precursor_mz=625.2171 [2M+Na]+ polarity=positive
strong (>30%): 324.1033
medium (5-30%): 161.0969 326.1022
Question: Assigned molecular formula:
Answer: C17H19NO2S
Question: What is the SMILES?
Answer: COc1ccc(C(NC(=O)c2ccc(C)s2)C2CC2)cc1
Question: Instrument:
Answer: Bruker timsTOF Pro 2
Question: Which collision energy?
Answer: 20/40/60 eV combined
Question: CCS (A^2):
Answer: 247.3
